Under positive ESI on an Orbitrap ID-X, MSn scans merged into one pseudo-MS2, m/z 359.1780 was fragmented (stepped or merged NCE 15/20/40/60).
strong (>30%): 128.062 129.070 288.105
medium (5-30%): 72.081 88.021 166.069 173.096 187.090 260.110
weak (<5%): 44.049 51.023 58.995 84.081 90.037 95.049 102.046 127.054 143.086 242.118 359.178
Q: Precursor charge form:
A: [M+H]+
Q: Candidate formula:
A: C20H26N2O2S
Q: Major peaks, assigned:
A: 288.105 C16H18NO2S+; 260.110 C15H18NOS+; 187.090 C8H15N2OS+; 173.096 C12H13O+; 129.070 C10H9+; 128.062 C10H8+; 88.021 C3H6NS+; 72.081 C4H10N+
Q: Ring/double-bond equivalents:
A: 9
Q: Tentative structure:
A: O=C(C1CSCN1C(=O)CC1CCc2ccccc2C1)N1CCCC1
